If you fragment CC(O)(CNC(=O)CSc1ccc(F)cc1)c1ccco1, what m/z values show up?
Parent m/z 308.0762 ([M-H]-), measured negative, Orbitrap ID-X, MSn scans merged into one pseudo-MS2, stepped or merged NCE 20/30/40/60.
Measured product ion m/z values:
strong (>30%): 127.002
medium (5-30%): 240.050 141.018
weak (<5%): 308.077 41.998 90.986 95.030
